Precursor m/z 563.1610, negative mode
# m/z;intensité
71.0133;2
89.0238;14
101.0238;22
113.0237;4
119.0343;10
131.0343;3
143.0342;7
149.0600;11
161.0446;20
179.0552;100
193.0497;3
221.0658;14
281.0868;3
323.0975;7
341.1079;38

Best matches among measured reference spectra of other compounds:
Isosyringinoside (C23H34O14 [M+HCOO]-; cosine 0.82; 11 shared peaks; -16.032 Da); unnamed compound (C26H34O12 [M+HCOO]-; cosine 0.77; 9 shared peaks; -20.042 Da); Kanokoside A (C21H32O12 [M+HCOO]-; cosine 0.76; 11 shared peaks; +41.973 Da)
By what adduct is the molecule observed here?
[M+HCOO]-
Formulas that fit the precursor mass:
C22H35ClF3O4PS (-1.2 ppm), C22H30O14 (-1.5 ppm), C21H24F5N6O2P (+1.8 ppm), C15H26F4N10O2S2 (+2.0 ppm), C17H27FN10O4S2 (-2.7 ppm); 247 CHNOPSFCl formulas within 5 ppm
Elemental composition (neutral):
C22H30O14
PRECURSOR_FORMULA:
C23H31O16-
Predicted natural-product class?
Terpenoids; Monoterpenoids; Secoiridoid monoterpenoids
Report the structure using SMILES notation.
OCC1OC(OCC2OC(OC3OC=C4C(=O)OCC=C4C3C=C)C(O)C(O)C2O)C(O)C(O)C1O
Annotated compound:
6'-O-beta-D-Glucosylgentiopicroside
Family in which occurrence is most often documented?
Gentianaceae
Which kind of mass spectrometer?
Orbitrap ID-X
Energy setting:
NCE 15%
